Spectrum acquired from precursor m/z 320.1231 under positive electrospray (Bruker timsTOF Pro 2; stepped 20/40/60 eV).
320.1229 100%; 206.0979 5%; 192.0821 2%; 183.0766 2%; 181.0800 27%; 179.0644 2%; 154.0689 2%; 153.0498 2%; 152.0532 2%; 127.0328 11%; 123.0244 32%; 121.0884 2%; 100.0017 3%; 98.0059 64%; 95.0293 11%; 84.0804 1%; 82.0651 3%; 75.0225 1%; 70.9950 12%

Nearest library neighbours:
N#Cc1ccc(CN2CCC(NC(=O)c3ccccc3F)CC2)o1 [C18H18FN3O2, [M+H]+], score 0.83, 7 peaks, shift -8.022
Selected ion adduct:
[M+H]+
What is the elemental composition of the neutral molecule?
C16H18FN3OS
For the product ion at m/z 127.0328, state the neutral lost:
C11H12FNO
In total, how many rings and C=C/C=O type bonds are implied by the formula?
9
Propose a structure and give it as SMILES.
c1nc(CN2CCC(NC(=O)c3ccc(F)cc3)CC2)cs1
